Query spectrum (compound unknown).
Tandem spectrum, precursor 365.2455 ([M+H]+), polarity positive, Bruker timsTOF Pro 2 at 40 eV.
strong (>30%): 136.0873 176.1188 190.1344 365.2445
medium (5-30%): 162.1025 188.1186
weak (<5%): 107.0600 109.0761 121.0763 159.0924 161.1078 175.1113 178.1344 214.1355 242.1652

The [M+H]+ assignment implies a neutral mass of 365.2455 - 1.0073 = 364.2382 Da.
Of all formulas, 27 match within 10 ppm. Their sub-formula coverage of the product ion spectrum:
C18H29FN6O -1.3 ppm, 100%
C21H28N6 +1.9 ppm, 100%
C20H33ClN4 -3.2 ppm, 99%
C18H32N6S -7.4 ppm, 100%
Result: C21H28N6 (+1.9 ppm, RDBE 11). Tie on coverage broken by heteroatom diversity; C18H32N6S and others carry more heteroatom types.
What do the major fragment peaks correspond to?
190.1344 C11H16N3+, loss of C10H13N3
188.1186 C11H14N3+, loss of C10H15N3
178.1344 C10H16N3+, loss of C11H13N3
176.1188 C10H14N3+, loss of C11H15N3
162.1025 C9H12N3+, loss of C12H17N3
136.0873 C7H10N3+, loss of C14H19N3
Which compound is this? N-{2-cyclopropyl-5H,6H,7H-cyclopenta[d]pyrimidin-4-yl}-1-(6-ethylpyrimidin-4-yl)piperidin-4-amine, C21H28N6, SMILES CCc1cc(N2CCC(Nc3nc(C4CC4)nc4c3CCC4)CC2)ncn1.
